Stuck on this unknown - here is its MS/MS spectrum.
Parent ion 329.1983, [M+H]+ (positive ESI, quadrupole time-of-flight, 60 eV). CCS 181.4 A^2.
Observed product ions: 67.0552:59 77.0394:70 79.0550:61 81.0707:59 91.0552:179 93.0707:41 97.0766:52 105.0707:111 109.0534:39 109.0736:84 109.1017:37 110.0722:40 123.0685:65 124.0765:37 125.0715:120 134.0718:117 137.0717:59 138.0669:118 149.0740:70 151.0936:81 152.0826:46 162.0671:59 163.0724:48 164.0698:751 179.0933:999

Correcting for [M+H]+, the parent compound comes out at 329.1983 - 1.0073 = 328.1910 Da.
Within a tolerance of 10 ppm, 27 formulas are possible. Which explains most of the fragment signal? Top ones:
C15H25FN4O3 -0.1 ppm, 97%
C18H24N4O2 +3.3 ppm, 94%
C15H28N4O2S -6.9 ppm, 94%
C11H21FN10O +8.0 ppm, 95%
On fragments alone C18H24N4O2 and C15H25FN4O3 are a draw. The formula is C18H24N4O2 (+3.3 ppm, RDBE 9).
Assigned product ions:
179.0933 C8H11N4O+, loss of C10H14O
134.0718 C7H8N3+, loss of C11H17NO2
105.0707 C8H9+, loss of C10H16N4O2
91.0552 C7H7+, loss of C11H18N4O2
77.0394 C6H5+, loss of C12H20N4O2
Interpreted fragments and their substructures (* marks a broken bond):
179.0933 *Nc1n[nH]c2cc(C)n(C)c(=O)c12
What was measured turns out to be C=CC1(CC(=O)Nc2n[nH]c3cc(C)n(C)c(=O)c23)CCCCC1, i.e. C18H24N4O2.
